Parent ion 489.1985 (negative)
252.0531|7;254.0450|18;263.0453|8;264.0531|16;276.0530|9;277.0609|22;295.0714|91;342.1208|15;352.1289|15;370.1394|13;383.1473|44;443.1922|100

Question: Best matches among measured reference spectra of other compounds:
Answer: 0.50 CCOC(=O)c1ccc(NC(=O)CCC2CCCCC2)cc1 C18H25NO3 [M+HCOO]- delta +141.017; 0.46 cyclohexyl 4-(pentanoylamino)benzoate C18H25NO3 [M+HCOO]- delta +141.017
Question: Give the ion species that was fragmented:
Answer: [M+HCOO]-
Question: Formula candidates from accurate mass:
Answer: C31H25FN2 (+0.3 ppm), C17H35Cl2FN6S (-0.5 ppm), C22H28N4O6 (-1.3 ppm); 78 CHNOPSFCl formulas within 5 ppm
Question: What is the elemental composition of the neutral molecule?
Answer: C22H28N4O6
Question: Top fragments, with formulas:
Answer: 443.1922 C22H27N4O6-, 352.1289 C19H18N3O4-, 295.0714 C16H11N2O4-, 277.0609 C16H9N2O3-, 254.0450 C14H8NO4-
Question: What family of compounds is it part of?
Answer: Anthraquinones
Question: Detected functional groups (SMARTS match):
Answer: ketone, phenol, alcohol, secondary amine, aniline nitrogen, benzene ring
Question: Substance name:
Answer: mitoxantrone
Question: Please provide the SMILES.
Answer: O=C1c2c(O)ccc(O)c2C(=O)c2c(NCCNCCO)ccc(NCCNCCO)c21
Question: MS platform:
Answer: Orbitrap ID-X, MSn scans merged into one pseudo-MS2
Question: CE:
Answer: merged NCE 15/20/40/60
